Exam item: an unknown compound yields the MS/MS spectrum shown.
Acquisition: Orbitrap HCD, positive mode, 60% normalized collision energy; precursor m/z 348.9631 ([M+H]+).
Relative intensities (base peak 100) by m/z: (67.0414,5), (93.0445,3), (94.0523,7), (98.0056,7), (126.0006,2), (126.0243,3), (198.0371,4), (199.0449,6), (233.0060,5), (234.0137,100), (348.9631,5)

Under [M+H]+, neutral M equals 348.9631 - 1.0073 = 347.9558 Da.
Neutral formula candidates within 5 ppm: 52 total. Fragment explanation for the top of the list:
C11H10ClN2O3PS2 -0.2 ppm, 96%
C12H10Cl2N2O2S2 -0.7 ppm, 100%
C7H7ClF2N4O4S2 -2.0 ppm, 100%
C8H11ClFN2O4PS2 -3.5 ppm, 100%
Result: C12H10Cl2N2O2S2 (-0.7 ppm, RDBE 8). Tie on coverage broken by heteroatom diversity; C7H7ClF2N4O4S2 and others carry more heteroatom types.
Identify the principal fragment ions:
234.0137 C12H9ClNS+, loss of ClH2NO2S
233.0060 C12H8ClNS+, loss of ClH3NO2S
199.0449 C12H9NS+, loss of Cl2H2NO2S
198.0371 C12H8NS+, loss of Cl2H3NO2S
98.0056 C4H4NS+, loss of C8H7Cl2NO2S
So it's Cc1cc(Cl)c(Sc2ccncc2S(N)(=O)=O)c(Cl)c1, which fits C12H10Cl2N2O2S2.
